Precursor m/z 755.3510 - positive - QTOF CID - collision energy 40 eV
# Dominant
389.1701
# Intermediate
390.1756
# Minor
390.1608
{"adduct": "[2M+Na]+", "neutral_mass": "366.1804", "formula": "C19H22N6O2", "precursor_ion": "C38H44N12NaO4+"}
